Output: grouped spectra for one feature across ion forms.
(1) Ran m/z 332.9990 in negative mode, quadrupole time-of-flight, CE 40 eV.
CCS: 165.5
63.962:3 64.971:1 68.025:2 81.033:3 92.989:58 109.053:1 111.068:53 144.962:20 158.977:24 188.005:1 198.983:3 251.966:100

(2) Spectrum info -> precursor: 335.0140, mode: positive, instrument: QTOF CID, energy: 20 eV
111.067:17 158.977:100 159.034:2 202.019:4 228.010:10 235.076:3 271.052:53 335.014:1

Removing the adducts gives 334.0063 from 332.9990 as [M-H]-; 334.0067 from 335.0140 as [M+H]+.
formula: C11H12Cl2N4O2S
fragments: from the [M-H]- precursor, 251.966 C8H8Cl2NO2S-, 158.977 C7H5Cl2-, 144.962 C6H3Cl2-, 111.068 C4H7N4-, 92.989 CH3NO2S-
name: 1-(3,4-dichlorophenyl)-N-methyl-N-[(4H-1,2,4-triazol-3-yl)methyl]methanesulfonamide
smiles: CN(Cc1nnc[nH]1)S(=O)(=O)Cc1ccc(Cl)c(Cl)c1
